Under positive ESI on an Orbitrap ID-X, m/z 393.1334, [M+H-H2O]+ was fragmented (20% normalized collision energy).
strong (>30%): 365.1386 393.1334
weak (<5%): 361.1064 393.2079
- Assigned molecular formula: C23H22O7
- Major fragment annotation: 365.1386 C22H21O5+; 361.1064 C22H17O5+
